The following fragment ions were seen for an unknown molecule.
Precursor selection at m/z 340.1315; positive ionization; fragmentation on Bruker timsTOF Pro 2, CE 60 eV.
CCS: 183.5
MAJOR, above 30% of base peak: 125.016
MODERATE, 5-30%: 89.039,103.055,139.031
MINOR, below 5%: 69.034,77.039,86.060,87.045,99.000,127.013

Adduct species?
[M+H]+
Which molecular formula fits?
C17H22ClNO4
What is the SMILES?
C1(C(=O)O)CCC(C(=O)NC(c2ccc(Cl)cc2)C(C)CC)O1
